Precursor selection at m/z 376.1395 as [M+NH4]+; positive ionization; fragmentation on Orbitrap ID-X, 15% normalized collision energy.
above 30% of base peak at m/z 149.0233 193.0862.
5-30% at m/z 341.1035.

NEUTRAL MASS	358.1053
FORMULA	C19H18O7
CLASS	Carbonyl compounds
SMILES	CC(=O)c1cc(C(O)C(C)O)ccc1OC(=O)c1ccc2c(c1)OCO2
